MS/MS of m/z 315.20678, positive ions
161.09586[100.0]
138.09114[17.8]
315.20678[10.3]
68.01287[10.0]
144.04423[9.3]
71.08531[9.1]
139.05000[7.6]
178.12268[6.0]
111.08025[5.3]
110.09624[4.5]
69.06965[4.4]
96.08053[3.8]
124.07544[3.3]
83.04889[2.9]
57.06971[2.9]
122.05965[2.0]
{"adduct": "[M+H]+", "candidate_formulas": "C10H28FN6O2P (-0.1 ppm), C19H26N2O2 (+0.2 ppm), C9H24F2N8O2 (+1.5 ppm), C14H29F3N2S (-2.7 ppm), C16H27FN2O3 (-3.4 ppm); 10 CHNOPSFCl formulas within 5 ppm", "formula": "C19H26N2O2", "smiles": "CC1(C)CC(=O)C=C(NNC(=O)c2ccc(C(C)(C)C)cc2)C1", "instrument": "Orbitrap ID-X", "collision_energy": "45% (normalized)"}
